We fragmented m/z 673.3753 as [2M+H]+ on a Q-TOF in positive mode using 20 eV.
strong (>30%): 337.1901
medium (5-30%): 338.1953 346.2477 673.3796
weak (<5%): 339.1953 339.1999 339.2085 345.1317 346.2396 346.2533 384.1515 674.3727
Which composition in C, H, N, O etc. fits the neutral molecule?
C21H24N2O2
Key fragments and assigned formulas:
337.1901 C21H25N2O2+
